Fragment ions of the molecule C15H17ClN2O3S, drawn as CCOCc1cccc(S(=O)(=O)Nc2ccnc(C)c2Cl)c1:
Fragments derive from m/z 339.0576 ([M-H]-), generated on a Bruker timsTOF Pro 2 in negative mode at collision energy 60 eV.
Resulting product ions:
S, above 30% of base peak: 141.022, 140.015, 105.047. M, 5-30%: 294.024, 104.037, 194.084, 65.015, 309.010.
Ion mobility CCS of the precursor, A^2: 175.9
